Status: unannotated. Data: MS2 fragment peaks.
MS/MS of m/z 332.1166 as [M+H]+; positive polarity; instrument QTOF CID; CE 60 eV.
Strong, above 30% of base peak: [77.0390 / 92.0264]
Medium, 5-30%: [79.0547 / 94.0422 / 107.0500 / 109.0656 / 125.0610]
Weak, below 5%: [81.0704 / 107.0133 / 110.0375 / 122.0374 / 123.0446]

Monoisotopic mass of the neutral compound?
331.1090
m/z 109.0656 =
C7H9O+
Proposed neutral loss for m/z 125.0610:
C7H13NO4S
Diagnostic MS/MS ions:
77.0390 = phenyl
Assigned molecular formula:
C14H21NO6S
Elucidated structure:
COc1ccc(OC)cc1S(=O)(=O)N(C)C(C)C(=O)OCC
So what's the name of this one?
ethyl 2-(N-methyl-2,5-dimethoxybenzenesulfonamido)propanoate
